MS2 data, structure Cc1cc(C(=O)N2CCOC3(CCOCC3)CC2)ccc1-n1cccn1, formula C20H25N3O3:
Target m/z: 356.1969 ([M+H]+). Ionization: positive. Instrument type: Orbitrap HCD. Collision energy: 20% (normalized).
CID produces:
pic 154.1225 / 24 (C9H16NO+)
pic 185.0710 / 1000 (C11H9N2O+)
pic 229.0975 / 57 (C13H13N2O2+)
pic 246.1239 / 285 (C13H16N3O2+)
pic 258.1240 / 465 (C14H16N3O2+)
pic 356.1974 / 246 (C20H26N3O3+)
